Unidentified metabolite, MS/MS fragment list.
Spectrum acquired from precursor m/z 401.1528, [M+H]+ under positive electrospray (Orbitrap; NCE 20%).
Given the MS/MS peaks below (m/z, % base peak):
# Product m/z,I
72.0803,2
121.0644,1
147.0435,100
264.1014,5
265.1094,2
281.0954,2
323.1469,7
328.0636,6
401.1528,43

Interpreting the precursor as [M+H]+ gives M = 401.1528 - 1.0073, i.e. 400.1455 Da.
5 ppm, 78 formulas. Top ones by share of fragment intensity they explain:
C21H24N2O4S -0.4 ppm, 99%
C19H18F2N6O2 -1.0 ppm, 95%
C10H20F3N10O2P -1.3 ppm, 95%
C16H25ClN6O2S +1.8 ppm, 95%
C14H24N8O2S2 -2.1 ppm, 95%
Fragments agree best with C21H24N2O4S, which has 11 rings plus double bonds and a -0.4 ppm error.
Taking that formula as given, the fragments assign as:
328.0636 C17H14NO4S+, loss of diethylamine (C4H11N)
264.1014 C17H14NO2+, loss of C4H11NO2S
147.0435 C9H7O2+, loss of C12H18N2O2S
Cleavage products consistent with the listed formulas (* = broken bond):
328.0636 *S(=O)(=O)c1ccc2c(c1)CCN2C(=O)c1ccc2c(c1)CCO2
264.1014 *c1ccc2c(c1)CCN2C(=O)c1ccc2c(c1)CCO2
147.0435 *C(=O)c1ccc2c(c1)CCO2
Note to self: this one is CCN(CC)S(=O)(=O)c1ccc2c(c1)CCN2C(=O)c1ccc2c(c1)CCO2, C21H24N2O4S.
